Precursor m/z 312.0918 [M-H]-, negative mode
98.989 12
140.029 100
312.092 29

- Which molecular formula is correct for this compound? C15H15N5OS
- Assign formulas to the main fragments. 140.029 C5H6N3S-
- Structure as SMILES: N#Cc1ccccc1NC(=O)CCSc1nncn1C1CC1
- Substance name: N-(2-cyanophenyl)-3-[(4-cyclopropyl-4H-1,2,4-triazol-3-yl)sulfanyl]propanamide
- Which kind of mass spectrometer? Bruker timsTOF Pro 2
- Energy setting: 20 eV
- CCS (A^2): 170.1
